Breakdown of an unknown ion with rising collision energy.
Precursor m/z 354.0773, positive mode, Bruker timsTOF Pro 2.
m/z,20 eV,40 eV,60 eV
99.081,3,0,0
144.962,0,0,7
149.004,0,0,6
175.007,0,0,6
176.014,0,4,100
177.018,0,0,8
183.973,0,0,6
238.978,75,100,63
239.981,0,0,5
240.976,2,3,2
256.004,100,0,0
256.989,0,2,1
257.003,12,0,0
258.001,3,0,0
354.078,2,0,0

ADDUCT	[M+H]+
FRAGMENTS	256.004 C10H8Cl2N3O+, 238.978 C10H5Cl2N2O+
FORMULA	C16H17Cl2N3O2
NAME	1-(3,4-dichlorophenyl)-N-(4-methyloxan-4-yl)-1H-pyrazole-3-carboxamide
SMILES	CC1(NC(=O)c2ccn(-c3ccc(Cl)c(Cl)c3)n2)CCOCC1
